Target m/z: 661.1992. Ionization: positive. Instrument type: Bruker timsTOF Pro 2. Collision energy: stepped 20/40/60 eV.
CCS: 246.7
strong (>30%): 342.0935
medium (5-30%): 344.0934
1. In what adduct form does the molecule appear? [2M+Na]+
2. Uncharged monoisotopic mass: 319.1042
3. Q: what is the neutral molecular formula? C17H18FNO2S
